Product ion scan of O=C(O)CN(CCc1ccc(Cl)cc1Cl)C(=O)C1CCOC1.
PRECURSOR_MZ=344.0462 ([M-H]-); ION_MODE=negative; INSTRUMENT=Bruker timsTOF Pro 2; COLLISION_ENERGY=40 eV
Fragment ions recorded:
{74.0246, 17} C2H4NO2-|{85.0290, 3} C4H5O2-|{98.0613, 100} C5H8NO-|{110.0616, 4} C6H8NO-|{128.0719, 30} C6H10NO2-|{158.9775, 9} C7H5Cl2-|{172.0618, 33} C7H10NO4-.
CCS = 176.8
